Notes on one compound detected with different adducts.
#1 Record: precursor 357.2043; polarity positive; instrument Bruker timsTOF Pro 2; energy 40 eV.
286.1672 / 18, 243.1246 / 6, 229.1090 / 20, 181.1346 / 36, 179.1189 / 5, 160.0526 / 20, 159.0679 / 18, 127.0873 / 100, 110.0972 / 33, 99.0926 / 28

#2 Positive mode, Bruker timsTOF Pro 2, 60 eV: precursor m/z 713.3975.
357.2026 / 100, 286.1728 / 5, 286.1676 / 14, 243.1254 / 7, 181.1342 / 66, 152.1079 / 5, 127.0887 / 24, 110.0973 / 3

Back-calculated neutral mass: 356.1970 from 357.2043 as [M+H]+, 356.1951 from 713.3975 as [2M+H]+.
Which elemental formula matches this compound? C18H24N6O2. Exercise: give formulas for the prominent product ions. from the [M+H]+ precursor, 181.1346 C10H17N2O+, 160.0526 C8H6N3O+, 127.0873 C6H11N2O+, 110.0972 C7H12N+, 99.0926 C5H11N2+. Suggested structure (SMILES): CN1CCC(N2CCC(NC(=O)c3ccnc4c3ncn4C)CC2)C1=O.
